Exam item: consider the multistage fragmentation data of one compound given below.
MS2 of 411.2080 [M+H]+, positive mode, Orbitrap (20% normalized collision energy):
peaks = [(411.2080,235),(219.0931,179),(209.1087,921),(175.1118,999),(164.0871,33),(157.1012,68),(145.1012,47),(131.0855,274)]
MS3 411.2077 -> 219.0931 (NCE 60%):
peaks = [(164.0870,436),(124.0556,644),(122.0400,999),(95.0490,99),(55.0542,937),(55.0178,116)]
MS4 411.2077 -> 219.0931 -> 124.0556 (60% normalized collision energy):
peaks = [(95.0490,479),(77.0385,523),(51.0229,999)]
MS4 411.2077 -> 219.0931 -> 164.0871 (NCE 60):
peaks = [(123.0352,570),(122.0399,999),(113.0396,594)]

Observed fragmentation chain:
C24H28FN2O3+ -(C12H16O2)-> C12H12FN2O+ -(C5H5NO)-> C7H7FN+
C24H28FN2O3+ -(C12H16O2)-> C12H12FN2O+ -(C2HNO)-> C10H11FN+
1. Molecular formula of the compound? C24H27FN2O3
2. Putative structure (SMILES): Cc1ccccc1C1(C(=O)NC2CCCN(c3ccccc3F)C2=O)CCOCC1
